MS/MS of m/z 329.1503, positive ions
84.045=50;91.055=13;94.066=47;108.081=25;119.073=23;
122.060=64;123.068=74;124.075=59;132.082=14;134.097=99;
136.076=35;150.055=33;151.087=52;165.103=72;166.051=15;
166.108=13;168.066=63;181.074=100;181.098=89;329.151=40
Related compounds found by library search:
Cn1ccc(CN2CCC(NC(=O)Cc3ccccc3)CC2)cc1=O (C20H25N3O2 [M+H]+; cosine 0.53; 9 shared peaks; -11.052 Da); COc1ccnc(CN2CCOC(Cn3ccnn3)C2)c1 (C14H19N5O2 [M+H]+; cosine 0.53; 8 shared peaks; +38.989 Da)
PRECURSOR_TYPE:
[M+H]+
Give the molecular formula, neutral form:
C18H20N2O4
Fragment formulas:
181.098 C9H13N2O2+; 165.103 C9H13N2O+; 151.087 C8H11N2O+; 134.097 C9H12N+; 124.075 C7H10NO+; 123.068 C7H9NO+; 122.060 C7H8NO+; 84.045 C4H6NO+
Moieties:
carboxylic acid; amide; benzene ring
Propose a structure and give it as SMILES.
Cc1nc(C2CC2)oc1C(=O)N(C)C(Cc1ccccc1)C(=O)O
Which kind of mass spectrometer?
Bruker timsTOF Pro 2
Collision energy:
40 eV
CCS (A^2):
176.6
